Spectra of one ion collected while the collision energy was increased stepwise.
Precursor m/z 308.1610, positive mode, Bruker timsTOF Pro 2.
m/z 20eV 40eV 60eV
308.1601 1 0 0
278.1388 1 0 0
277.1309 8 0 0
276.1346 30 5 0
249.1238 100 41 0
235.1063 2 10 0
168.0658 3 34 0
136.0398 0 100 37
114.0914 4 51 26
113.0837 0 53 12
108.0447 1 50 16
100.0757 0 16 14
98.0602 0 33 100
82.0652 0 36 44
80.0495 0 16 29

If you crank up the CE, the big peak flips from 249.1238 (C13H17N2O3+) to 98.0602 (C5H8NO+).
1. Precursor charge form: [M+H]+
2. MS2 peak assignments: 276.1346 C14H18N3O3+; 249.1238 C13H17N2O3+; 168.0658 C8H10NO3+; 136.0398 C7H6NO2+; 114.0914 C6H12NO+; 113.0837 C6H11NO+; 108.0447 C6H6NO+; 100.0757 C5H10NO+
3. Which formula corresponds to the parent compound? C15H21N3O4
4. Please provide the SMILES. CNC(=O)C1(COC)CCCN1C(=O)c1cc(C2CC2)no1
